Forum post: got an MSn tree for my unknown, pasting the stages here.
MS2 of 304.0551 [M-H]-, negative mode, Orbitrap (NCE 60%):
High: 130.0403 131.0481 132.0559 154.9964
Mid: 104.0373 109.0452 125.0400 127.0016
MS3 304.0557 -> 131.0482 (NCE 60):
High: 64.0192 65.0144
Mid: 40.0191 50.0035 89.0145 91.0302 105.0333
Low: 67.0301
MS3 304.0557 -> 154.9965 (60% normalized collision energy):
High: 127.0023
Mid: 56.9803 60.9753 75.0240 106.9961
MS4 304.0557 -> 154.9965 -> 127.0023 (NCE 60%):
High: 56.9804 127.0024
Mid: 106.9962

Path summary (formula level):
C14H11FN3O2S- -(C7H6FO2S)-> C7H5N3-
Suggest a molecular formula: C14H12FN3O2S. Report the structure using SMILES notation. Cc1cc(F)ccc1S(=O)(=O)Nc1ccn2nccc2c1.
